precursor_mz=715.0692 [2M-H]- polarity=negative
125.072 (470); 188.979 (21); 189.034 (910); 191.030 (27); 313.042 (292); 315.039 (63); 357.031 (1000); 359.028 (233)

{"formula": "C14H15ClN2O5S", "name": "5-chloro-3-[(3-cyclopropyl-4-oxoimidazolidin-1-yl)sulfonyl]-2-methylbenzoic acid", "smiles": "Cc1c(C(=O)O)cc(Cl)cc1S(=O)(=O)N1CC(=O)N(C2CC2)C1", "instrument": "Bruker timsTOF Pro 2", "collision_energy": "20/40/60 eV combined", "ccs": "253.3"}
